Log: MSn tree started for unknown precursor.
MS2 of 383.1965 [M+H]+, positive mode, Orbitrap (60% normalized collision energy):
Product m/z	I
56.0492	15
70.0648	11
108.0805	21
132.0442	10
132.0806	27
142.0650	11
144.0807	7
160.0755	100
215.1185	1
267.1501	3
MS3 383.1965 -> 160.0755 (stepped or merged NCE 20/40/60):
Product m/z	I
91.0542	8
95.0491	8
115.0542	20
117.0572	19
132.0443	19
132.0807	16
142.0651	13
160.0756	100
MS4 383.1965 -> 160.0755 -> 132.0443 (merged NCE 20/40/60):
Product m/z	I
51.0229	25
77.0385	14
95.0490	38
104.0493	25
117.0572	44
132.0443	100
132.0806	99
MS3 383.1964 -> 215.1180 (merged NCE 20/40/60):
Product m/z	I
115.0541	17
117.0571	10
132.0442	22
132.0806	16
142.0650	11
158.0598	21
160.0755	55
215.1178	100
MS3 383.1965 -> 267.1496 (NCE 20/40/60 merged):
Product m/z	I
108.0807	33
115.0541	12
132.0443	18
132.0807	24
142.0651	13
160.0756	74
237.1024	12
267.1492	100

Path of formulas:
C22H27N2O4+ -(C12H17NO3)-> C10H10NO+ -(C2H4)-> C8H6NO+
C22H27N2O4+ -(C9H12O3)-> C13H15N2O+
C22H27N2O4+ -(C5H8O3)-> C17H19N2O+
formula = C22H26N2O4
class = Indolizidines
smiles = C=CC1CN2CCC3(C(=O)Nc4ccccc43)C2CC1C(=COC)C(=O)OC
reported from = Uncaria rhynchophylla, Uncaria sinensis and others
